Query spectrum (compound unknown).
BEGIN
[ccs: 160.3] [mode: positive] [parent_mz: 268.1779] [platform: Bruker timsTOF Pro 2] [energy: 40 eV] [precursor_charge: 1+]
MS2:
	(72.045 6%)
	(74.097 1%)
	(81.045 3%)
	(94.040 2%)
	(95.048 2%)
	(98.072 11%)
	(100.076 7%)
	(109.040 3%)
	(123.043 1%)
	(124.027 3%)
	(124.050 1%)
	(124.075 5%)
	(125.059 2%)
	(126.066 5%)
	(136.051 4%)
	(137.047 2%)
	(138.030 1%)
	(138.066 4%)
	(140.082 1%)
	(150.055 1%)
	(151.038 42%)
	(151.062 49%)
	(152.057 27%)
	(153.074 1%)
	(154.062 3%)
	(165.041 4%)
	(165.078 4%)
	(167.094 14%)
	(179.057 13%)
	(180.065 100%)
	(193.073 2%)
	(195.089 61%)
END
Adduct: [M+H]+
Formula: C12H21N5O2
Smiles: CCN(CC)C(=O)Nc1c(OC)ncnc1N(C)C
